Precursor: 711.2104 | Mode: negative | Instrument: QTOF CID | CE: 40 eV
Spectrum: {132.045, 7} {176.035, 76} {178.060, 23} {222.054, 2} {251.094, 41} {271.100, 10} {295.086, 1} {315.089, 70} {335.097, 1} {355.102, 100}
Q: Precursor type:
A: [2M-H]-
Q: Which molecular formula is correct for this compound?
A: C15H15F3N4O3
Q: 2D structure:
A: CCn1ncc(NC(=O)NCc2cccc(C(=O)O)c2)c1C(F)(F)F
